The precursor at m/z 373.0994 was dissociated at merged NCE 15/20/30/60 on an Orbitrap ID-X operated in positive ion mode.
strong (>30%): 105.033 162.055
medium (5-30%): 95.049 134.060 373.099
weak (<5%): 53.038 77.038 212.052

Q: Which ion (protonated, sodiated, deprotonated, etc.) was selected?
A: [M+H]+
Q: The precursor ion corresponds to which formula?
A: C19H15F2N2O4+
Q: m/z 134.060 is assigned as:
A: C8H8NO+
Q: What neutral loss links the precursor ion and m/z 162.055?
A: C10H7F2NO2
Q: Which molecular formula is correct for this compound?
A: C19H14F2N2O4
Q: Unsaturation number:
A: 13
Q: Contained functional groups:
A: ester, amide, benzene ring, aryl fluoride
Q: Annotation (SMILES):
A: O=C(CNC(=O)c1ccccc1)OCc1cc(-c2ccc(F)cc2F)on1
